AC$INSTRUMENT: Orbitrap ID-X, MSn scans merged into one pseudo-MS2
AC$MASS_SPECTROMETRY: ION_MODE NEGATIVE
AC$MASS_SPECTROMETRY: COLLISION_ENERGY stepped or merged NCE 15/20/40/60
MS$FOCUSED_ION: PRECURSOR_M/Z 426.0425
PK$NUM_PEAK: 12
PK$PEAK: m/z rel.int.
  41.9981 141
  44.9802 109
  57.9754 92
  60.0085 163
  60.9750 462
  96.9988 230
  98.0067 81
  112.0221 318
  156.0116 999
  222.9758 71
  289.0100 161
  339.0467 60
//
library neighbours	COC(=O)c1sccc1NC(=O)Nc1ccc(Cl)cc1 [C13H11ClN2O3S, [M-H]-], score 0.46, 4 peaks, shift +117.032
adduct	[M-H]-
candidate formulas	C17H16ClFN3O5P (-0.6 ppm), C24H10FNO6 (+1.3 ppm), C16H17N3O7S2 (-2.4 ppm), C27H10ClN3O (-3.4 ppm); 139 CHNOPSFCl formulas within 5 ppm
formula	C16H17N3O7S2
diagnostic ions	41.9981 = cyanate
class	Organoheterocyclic compounds > Lactams > Beta lactams
groups	carboxylic acid; amide; lactam; methoxy; carbamate; thioether; thiophene
smiles	COC1(NC(=O)Cc2cccs2)C(=O)N2C(C(=O)O)=C(COC(N)=O)CSC21
name	cefoxitin
